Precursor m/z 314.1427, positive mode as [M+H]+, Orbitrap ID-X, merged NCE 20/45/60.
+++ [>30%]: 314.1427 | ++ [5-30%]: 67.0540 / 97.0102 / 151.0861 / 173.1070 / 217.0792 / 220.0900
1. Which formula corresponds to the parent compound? C16H19N5S
2. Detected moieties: aniline nitrogen; thiophene; pyrazole; pyrimidine
3. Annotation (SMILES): Cc1cc(N)n(-c2nc(C)nc3sc4c(c23)CCC(C)C4)n1
